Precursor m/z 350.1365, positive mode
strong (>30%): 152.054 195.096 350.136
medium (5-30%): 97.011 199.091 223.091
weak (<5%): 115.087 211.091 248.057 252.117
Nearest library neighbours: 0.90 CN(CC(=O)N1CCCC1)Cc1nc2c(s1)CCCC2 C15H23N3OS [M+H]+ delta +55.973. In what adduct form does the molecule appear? [M+H]+. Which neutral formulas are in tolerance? C13H26ClF2NO3S (+0.6 ppm), C17H23N3OS2 (+2.8 ppm), C12H23F4N3S2 (+6.5 ppm), C13H21ClFN5O3 (-7.1 ppm); 72 CHNOPSFCl formulas within 10 ppm. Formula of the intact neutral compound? C17H23N3OS2. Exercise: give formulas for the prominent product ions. 223.091 C11H15N2OS+, 211.091 C10H15N2OS+, 199.091 C9H15N2OS+, 195.096 C10H15N2S+, 152.054 C8H10NS+, 97.011 C5H5S+. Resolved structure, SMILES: CN(CC(=O)N(C)Cc1cccs1)Cc1nc2c(s1)CCCC2. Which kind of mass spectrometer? Bruker timsTOF Pro 2. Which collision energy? 20 eV. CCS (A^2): 182.5.
